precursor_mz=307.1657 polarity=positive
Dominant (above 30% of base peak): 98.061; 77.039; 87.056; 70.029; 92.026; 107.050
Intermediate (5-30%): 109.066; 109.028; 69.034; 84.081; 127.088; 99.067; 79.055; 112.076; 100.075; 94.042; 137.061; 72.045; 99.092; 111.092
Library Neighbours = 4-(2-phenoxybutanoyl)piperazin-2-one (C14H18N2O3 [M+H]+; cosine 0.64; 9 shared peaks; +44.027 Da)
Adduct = [M+H]+
Candidate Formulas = C16H28ClFS (0.0 ppm), C9H22N8O2S (-0.7 ppm), C16H22N2O4 (+1.5 ppm), C11H22F4N2O3 (+5.8 ppm), C14H19FN6O (-6.6 ppm); 24 CHNOPSFCl formulas within 10 ppm
Formula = C16H22N2O4
Precursor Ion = C16H23N2O4+
Fragments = 98.061 C5H8NO+; 87.056 C3H7N2O+; 77.039 C6H5+
Smiles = CCC1C(=O)NCCN1C(=O)CCOc1ccc(OC)cc1
Instrument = Bruker timsTOF Pro 2
Collision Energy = 60 eV
Ccs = 178.1
